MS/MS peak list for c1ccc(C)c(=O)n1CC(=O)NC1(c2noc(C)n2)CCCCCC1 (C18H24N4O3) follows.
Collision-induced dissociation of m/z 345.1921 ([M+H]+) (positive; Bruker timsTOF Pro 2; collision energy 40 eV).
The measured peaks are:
<92.048, 46> <C6H6N+>, <92.055, 34>, <94.065, 25> <C6H8N+>, <122.058, 100>, <122.061, 39> <C7H8NO+>, <135.045, 17> <C8H7O2+>, <150.054, 89> <C8H8NO2+>, <155.127, 5>
CCS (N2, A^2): 256.6
